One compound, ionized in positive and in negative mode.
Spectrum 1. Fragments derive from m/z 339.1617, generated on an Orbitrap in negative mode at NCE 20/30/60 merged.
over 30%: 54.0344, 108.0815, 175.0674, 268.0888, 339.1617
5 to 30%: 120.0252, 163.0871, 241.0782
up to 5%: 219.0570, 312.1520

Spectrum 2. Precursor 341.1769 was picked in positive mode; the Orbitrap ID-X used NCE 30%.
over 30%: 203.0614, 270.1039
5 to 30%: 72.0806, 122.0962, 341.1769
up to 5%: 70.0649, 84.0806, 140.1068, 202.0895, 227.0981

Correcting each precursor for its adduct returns 340.1690 from 339.1617 as [M-H]-; 340.1696 from 341.1769 as [M+H]+.
formula: C19H21FN4O
fragments: from the [M-H]- precursor, 268.0888 C15H11FN3O-, 175.0674 C10H8FN2-, 163.0871 C9H11N2O-, 108.0815 C7H10N-, 54.0344 C3H4N-
smiles: Cn1nc(-c2ccc(F)cc2)cc1C(=O)NCC#CCN1CCCC1
